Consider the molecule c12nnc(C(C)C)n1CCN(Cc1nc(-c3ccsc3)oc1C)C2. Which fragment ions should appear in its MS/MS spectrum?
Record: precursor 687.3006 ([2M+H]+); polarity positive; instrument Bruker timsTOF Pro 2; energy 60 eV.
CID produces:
344.154 , 56
180.048 , 5
178.033 , 98
167.130 , 100
166.122 , 25
165.115 , 13
110.006 , 3
CCS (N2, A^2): 255.3
